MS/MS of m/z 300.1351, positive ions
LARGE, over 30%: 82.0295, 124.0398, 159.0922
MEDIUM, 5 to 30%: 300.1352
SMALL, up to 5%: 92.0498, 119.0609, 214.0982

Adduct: [M+H]+
Formula: C16H17N3O3
Smiles: O=C(c1c(C)noc1C)N1CC(C)C(=O)Nc2ccccc21
Instrument: Bruker timsTOF Pro 2
Collision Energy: 20/40/60 eV combined
Ccs: 168.6
